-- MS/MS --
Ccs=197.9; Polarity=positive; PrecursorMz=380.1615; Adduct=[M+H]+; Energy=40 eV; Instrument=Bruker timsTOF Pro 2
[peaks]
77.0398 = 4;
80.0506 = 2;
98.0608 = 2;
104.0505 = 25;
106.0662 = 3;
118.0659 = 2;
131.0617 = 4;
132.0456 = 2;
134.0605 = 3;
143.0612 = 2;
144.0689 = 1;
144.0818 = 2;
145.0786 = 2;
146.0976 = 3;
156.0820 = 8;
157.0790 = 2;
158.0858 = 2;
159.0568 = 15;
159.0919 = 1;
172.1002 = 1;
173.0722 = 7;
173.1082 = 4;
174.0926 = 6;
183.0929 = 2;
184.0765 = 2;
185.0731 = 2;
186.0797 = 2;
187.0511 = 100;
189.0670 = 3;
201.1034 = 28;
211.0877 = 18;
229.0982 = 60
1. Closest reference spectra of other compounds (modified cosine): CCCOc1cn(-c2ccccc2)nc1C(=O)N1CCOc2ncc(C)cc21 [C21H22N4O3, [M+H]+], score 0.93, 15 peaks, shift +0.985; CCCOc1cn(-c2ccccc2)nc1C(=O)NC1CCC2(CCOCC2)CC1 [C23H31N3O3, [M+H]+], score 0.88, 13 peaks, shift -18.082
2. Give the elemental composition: C21H21N3O4
3. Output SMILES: CCCOc1cn(-c2ccccc2)nc1C(=O)Nc1ccc2c(c1)OCCO2
